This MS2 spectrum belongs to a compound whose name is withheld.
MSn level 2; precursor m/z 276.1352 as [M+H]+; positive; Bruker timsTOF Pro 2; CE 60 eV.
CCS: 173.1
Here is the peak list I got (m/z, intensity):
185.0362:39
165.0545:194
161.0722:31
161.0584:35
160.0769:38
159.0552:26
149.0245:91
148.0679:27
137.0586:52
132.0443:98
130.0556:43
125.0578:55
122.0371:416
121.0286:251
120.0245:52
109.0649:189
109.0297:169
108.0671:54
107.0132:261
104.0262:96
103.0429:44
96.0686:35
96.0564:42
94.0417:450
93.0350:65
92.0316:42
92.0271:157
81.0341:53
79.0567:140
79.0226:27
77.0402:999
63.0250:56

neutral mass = 275.1270
precursor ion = C14H18N3O3+
fragments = 165.0545 C9H9O3+; 132.0443 C8H6NO+; 122.0371 C5H4N3O+; 121.0286 C7H5O2+; 109.0649 C7H9O+; 94.0417 C4H4N3+; 79.0567 C6H7+; 77.0402 C6H5+
diagnostic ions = 77.0402 = phenyl
formula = C14H17N3O3
rdbe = 8
groups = amide; methoxy; benzene ring; pyrazole
smiles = CCn1cc(NC(=O)c2ccc(OC)c(OC)c2)cn1
